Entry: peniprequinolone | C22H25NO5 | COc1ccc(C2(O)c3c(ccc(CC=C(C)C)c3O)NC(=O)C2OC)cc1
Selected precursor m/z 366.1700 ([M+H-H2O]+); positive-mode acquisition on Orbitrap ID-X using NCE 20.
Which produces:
strong (>30%): 310.1078 [C18H16NO4+] 334.1443 [C21H20NO3+] 366.1699 [C22H24NO4+]
medium (5-30%): 292.0974 [C18H14NO3+] 306.1483 [C20H20NO2+]
